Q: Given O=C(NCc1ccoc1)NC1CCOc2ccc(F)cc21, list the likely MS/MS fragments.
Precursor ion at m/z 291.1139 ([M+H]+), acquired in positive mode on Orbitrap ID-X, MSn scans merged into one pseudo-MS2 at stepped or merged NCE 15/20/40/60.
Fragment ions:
51.0229	134	C4H3+
53.0385	135	C4H5+
73.0395	118	C2H5N2O+
77.0385	168	C6H5+
81.0333	268	C5H5O+
95.0490	265
98.0599	108	C5H8NO+
103.0541	603	C8H7+
123.0603	451	C8H8F+
141.0658	388	C6H9N2O2+
151.0553	999	C9H8FO+
291.1140	83	C15H16FN2O3+
